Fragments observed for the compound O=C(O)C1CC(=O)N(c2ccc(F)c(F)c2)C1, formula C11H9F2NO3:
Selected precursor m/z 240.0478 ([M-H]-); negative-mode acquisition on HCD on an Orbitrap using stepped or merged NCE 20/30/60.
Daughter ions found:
-----
41.9981:12
55.0185:6
67.0186:12
88.0187:3
99.0084:100
128.0313:52
154.0105:9
196.0573:100
210.0365:16
240.0469:48
-----
